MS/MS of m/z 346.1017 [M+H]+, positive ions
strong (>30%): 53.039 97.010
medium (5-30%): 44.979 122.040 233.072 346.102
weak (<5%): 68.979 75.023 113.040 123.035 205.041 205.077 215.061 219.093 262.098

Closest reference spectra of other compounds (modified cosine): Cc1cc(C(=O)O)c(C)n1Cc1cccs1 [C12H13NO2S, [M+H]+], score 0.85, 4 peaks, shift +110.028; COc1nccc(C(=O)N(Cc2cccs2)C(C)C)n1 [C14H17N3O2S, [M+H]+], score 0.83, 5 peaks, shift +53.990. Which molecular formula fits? C17H16FN3O2S. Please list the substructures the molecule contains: amide, benzene ring, thiophene, pyrazole, aryl fluoride. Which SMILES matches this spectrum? n1c(C(=O)NCc2cccs2)c(OCC)cn1-c1ccc(F)cc1. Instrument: Orbitrap ID-X, MSn scans merged into one pseudo-MS2. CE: NCE 15/20/40/60 merged.
